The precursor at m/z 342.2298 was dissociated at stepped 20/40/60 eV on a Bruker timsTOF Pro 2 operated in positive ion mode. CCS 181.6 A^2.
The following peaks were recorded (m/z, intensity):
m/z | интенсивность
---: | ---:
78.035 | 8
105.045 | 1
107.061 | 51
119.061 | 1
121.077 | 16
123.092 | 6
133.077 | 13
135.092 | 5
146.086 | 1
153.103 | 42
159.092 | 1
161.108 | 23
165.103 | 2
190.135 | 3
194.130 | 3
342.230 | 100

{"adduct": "[M+H]+", "formula": "C19H27N5O", "smiles": "Cn1ccnc1C1OCCC1CNC1CCN(c2ccccn2)CC1"}
